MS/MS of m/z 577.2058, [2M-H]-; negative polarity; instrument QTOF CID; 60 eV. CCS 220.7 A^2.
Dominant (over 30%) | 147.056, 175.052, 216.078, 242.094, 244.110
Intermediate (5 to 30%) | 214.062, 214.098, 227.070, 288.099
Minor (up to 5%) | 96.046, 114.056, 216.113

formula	C14H15N3O4
smiles	Cn1c(=O)[nH]c2ccc(C(=O)N3CCCC3C(=O)O)cc21
